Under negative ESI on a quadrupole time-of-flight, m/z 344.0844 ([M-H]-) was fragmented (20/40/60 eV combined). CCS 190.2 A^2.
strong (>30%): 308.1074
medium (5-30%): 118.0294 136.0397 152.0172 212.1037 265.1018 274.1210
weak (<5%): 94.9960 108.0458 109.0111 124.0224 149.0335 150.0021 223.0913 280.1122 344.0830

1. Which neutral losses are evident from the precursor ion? ClH (hydrogen chloride) to 308.1074
2. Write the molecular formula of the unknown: C14H20ClN3O3S
3. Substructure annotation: amide; tertiary amine; morpholine; thiophene; aryl chloride
4. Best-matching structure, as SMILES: O=C(CNC(=O)Cc1ccc(Cl)s1)NCCN1CCOCC1
